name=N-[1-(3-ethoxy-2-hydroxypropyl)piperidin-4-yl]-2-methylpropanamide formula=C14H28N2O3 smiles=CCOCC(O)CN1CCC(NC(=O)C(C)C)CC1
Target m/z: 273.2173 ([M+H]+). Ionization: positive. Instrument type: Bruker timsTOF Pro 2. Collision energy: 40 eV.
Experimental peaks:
- > 30 %: 98.0972 [C6H12N+]
- 5–30 %: 70.0664 [C4H8N+]	96.0818 [C6H10N+]	122.0970 [C8H12N+]	140.1077 [C8H14NO+]	142.1230 [C8H16NO+]	154.1233 [C9H16NO+]	186.1491 [C10H20NO2+]
- ≤ 5 %: 84.0816 [C5H10N+]	113.1080 [C6H13N2+]	126.0923 [C7H12NO+]	183.1494 [C10H19N2O+]	184.1341 [C10H18NO2+]	227.1755 [C12H23N2O2+]	273.2182 [C14H29N2O3+]
Collision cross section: 167.4
